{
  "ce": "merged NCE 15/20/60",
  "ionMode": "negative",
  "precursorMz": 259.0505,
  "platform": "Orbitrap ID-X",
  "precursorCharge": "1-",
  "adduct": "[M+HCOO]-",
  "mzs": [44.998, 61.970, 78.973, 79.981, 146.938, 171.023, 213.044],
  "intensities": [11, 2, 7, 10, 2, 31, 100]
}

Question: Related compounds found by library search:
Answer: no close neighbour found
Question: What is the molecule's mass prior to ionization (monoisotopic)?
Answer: 214.0524
Question: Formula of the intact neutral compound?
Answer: C7H10N4O2S
Question: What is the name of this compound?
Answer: sulfaguanidine
Question: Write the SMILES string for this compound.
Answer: NC(N)=NS(=O)(=O)c1ccc(N)cc1
